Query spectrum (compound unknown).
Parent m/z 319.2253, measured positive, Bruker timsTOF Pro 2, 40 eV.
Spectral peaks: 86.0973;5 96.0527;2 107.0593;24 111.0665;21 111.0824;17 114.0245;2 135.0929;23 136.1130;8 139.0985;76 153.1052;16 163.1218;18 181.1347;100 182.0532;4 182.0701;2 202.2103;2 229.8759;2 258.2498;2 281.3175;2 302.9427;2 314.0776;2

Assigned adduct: [M+H]+. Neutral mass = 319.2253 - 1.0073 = 318.2180 Da.
Candidate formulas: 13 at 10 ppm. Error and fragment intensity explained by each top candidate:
C13H27FN6O2 +0.2 ppm, 80%
C14H31N4O2P -1.4 ppm, 79%
C16H26N6O +3.8 ppm, 80%
C13H30N6OS -6.8 ppm, 74%
C15H30N2O5 +8.0 ppm, 19%
Equal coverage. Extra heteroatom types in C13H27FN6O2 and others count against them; C16H26N6O stands (+3.8 ppm, RDBE 7).
My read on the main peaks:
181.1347 C10H17N2O+, loss of C6H10N4
139.0985 C6H11N4+, loss of C10H16N2O
135.0929 C8H11N2+, loss of C8H16N4O
111.0665 C4H7N4+, loss of C12H20N2O
107.0593 C6H7N2+, loss of C10H20N4O
Cleaved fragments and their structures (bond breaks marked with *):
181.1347 *C1CCCOC1c1cnn(CC)c1
139.0985 *CNCc1cnnn1CC
107.0593 *C(*)c1cnn(CC)c1
Name: [(1-ethyl-1H-1,2,3-triazol-5-yl)methyl]({[(2R,3S)-2-(1-ethyl-1H-pyrazol-4-yl)oxan-3-yl]methyl})amine; Formula: C16H26N6O; SMILES: CCn1cc(C2OCCCC2CNCc2cnnn2CC)cn1
